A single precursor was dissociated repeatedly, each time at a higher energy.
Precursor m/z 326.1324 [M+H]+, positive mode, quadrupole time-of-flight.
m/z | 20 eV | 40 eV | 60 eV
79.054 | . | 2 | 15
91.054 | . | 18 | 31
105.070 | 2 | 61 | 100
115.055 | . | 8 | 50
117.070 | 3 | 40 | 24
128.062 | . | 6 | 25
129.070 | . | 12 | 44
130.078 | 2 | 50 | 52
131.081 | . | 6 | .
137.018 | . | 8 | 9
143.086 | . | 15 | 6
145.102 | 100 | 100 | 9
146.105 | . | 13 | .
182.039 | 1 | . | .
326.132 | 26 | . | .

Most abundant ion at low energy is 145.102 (C11H13+); at high energy it is 105.070 (C8H9+).
{"fragments": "145.102 C11H13+, 143.086 C11H11+, 130.078 C10H10+, 129.070 C10H9+, 128.062 C10H8+, 117.070 C9H9+, 115.055 C9H7+, 105.070 C8H9+", "formula": "C18H19N3OS", "smiles": "Cc1ccccc1C(NC(=O)Cc1cn2ccsc2n1)C1CC1", "name": "N-[cyclopropyl(2-methylphenyl)methyl]-2-{imidazo[2,1-b][1,3]thiazol-6-yl}acetamide"}
